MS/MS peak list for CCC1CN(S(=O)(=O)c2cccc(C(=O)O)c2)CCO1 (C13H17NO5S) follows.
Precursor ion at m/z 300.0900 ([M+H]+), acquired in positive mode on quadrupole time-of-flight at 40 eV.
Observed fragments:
strong (>30%): 84.0808 121.0288
medium (5-30%): 65.0381 93.0331 100.0757 184.9905 228.0319
CCS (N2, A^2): 164.7
